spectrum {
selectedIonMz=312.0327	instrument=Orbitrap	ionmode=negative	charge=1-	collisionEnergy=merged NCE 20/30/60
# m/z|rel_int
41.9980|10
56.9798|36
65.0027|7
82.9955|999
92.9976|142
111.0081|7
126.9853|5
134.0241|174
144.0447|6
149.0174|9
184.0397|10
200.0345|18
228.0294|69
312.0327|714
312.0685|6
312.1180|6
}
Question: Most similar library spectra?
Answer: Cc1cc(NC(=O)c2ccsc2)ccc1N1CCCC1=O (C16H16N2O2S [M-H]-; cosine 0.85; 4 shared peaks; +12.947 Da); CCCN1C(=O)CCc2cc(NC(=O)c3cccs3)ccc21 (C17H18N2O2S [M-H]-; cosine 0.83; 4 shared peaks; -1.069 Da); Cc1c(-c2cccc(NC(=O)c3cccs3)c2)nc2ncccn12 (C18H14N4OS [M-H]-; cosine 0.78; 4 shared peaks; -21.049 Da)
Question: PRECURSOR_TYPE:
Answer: [M-H]-
Question: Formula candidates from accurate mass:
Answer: C10H12N5O3PS (+0.4 ppm), C9H6ClF2N9 (-1.0 ppm), C9H14ClFN3O4P (+1.7 ppm), C16H11NO4S (-2.9 ppm), C10H10F3NO7 (-3.1 ppm); 33 CHNOPSFCl formulas within 5 ppm
Question: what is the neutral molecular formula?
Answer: C16H11NO4S
Question: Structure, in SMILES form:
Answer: C(=O)(Oc1cccc(NC(=O)c2cccs2)c1)c1ccco1
Question: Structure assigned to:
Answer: 3-[(2-thienylcarbonyl)amino]phenyl 2-furoate
